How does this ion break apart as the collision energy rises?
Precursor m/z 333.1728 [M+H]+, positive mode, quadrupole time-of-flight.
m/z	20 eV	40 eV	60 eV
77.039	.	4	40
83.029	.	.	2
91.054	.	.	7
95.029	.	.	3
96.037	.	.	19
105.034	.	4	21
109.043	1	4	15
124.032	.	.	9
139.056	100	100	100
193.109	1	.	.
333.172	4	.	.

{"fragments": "139.056 C8H8FO+; 109.043 C7H6F+; 105.034 C7H5O+; 96.037 C6H5F+; 77.039 C6H5+", "formula": "C17H21FN4O2", "name": "1-[(3-fluoro-4-methoxyphenyl)methyl]-4-(1-methyl-1H-pyrazole-4-carbonyl)piperazine", "smiles": "n1cc(C(=O)N2CCN(Cc3ccc(OC)c(F)c3)CC2)cn1C"}
